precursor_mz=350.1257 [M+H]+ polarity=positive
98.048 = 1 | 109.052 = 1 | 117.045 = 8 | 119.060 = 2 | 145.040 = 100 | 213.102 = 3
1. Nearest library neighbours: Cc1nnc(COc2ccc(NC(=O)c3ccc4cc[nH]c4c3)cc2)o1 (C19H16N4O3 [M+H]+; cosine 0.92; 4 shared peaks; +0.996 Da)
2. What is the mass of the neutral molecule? 349.1175
3. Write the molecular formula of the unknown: C18H15N5O3
4. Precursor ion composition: C18H16N5O3+
5. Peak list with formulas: 145.040 C8H5N2O+, 117.045 C7H5N2+
6. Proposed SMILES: Cc1nnc(COc2ccc(NC(=O)c3ccc4[nH]cnc4c3)cc2)o1
7. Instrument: Bruker timsTOF Pro 2
8. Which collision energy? 40 eV
9. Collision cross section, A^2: 177.2
